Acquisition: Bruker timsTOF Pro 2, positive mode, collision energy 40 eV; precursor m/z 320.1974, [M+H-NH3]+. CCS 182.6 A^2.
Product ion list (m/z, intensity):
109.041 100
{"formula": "C17H28N4O3", "groups": "amide; methoxy; pyrrolidine; pyrazole", "smiles": "CCC(CC)n1nc(C(=O)N2CCCC2(COC)C(N)=O)cc1C"}
